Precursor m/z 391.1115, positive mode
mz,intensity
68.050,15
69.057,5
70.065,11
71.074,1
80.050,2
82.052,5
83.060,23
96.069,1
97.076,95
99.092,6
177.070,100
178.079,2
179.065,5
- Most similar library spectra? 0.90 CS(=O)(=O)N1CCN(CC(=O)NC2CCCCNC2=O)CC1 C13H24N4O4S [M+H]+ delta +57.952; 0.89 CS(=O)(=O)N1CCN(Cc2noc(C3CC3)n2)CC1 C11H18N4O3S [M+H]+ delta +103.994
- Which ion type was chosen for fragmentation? [M+H]+
- Candidate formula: C14H22N4O5S2
- What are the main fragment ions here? 99.092 C5H11N2+; 97.076 C5H9N2+; 83.060 C4H7N2+; 82.052 C4H6N2+; 70.065 C4H8N+; 69.057 C4H7N+; 68.050 C4H6N+
- double_bond_equivalents: 6
- Which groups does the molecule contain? amide; tertiary amine; sulfonamide; benzene ring; piperazine
- Structure, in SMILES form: CS(=O)(=O)N1CCN(CCC(=O)Nc2cccc(S(N)(=O)=O)c2)CC1
- Instrument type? Bruker timsTOF Pro 2
- Collision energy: 60 eV
- CCS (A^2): 198.7
